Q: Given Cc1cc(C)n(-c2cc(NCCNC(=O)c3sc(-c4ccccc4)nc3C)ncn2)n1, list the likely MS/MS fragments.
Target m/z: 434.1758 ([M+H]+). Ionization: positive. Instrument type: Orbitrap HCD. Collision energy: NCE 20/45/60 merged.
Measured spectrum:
70.9949 11
97.0759 4 C5H9N2+
133.0106 7
174.0372 60 C10H8NS+
176.0528 2 C10H10NS+
190.1087 13 C9H12N5+
202.0320 100 C11H8NOS+
216.1244 6 C11H14N5+
245.0745 16 C13H13N2OS+
259.1301 8 C12H15N6O+
434.1750 86 C22H24N7OS+
